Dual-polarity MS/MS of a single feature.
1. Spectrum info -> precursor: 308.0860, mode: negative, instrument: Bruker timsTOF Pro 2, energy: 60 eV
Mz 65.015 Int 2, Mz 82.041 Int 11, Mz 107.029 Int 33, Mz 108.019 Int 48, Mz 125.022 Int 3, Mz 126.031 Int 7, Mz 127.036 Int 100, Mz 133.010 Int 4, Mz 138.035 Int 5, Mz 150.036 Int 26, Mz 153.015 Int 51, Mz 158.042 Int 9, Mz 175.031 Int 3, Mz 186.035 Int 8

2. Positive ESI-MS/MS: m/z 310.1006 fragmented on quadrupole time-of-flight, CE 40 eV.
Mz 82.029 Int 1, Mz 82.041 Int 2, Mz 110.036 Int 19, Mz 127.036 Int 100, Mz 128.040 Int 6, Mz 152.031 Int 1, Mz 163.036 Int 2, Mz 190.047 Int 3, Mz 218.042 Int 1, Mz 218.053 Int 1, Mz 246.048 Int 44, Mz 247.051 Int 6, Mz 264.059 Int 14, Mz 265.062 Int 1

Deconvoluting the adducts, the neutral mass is 309.0933 from 308.0860 as [M-H]-, 309.0933 from 310.1006 as [M+H]+.
- What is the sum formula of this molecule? C14H13F2N3O3
- Fragmentation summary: from the [M+H]+ precursor, 264.059 C12H8F2N3O2+, 246.048 C12H6F2N3O+, 127.036 C7H5F2+
- Connectivity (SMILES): CCOC(=O)c1cc(NC(=O)Cc2cccc(F)c2F)[nH]n1
